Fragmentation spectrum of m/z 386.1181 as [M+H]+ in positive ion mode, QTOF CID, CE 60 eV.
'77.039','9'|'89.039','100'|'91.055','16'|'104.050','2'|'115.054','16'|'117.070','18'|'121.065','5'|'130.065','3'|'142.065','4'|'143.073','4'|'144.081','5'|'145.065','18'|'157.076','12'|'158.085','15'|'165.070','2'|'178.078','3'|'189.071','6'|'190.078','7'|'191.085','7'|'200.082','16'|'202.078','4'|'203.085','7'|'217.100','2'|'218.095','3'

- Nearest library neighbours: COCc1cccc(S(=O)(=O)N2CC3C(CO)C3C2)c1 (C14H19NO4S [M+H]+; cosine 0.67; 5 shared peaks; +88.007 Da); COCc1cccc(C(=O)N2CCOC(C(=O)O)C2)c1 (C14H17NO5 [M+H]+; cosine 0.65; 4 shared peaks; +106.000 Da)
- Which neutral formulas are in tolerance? C19H19N3O4S (+3.1 ppm), C14H17ClF5N5 (+4.0 ppm), C12H16FN9O3S (+7.1 ppm), C10H20ClF4N5O4 (-8.2 ppm); 136 CHNOPSFCl formulas within 10 ppm
- Determine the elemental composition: C19H19N3O4S
- Which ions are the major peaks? 200.082 C11H10N3O+; 158.085 C10H10N2+; 157.076 C10H9N2+; 117.070 C9H9+; 115.054 C9H7+; 91.055 C7H7+; 89.039 C7H5+; 77.039 C6H5+
- Motif-indicating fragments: 91.055 = benzyl/tropylium, 77.039 = phenyl
- Elucidated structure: c1cc(-c2nnc(NS(=O)(=O)c3cccc(COC)c3)o2)cc2c1CCC2
